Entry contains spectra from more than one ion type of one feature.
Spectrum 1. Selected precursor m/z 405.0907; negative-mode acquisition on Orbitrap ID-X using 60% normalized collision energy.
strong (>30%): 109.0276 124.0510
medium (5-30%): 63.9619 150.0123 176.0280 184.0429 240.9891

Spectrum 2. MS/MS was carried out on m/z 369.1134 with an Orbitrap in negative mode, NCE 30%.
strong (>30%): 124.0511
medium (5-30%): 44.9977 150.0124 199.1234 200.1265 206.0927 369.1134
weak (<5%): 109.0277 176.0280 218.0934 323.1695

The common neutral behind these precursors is 370.1213 from 405.0907 as [M+Cl]-, 370.1207 from 369.1134 as [M-H]-.
formula	C17H18N6O2S
fragments	from the [M+Cl]- precursor, 124.0510 C5H6N3O-
smiles	COc1cc(NC(=O)C2CCCN(c3ncnc4sccc34)C2)ncn1
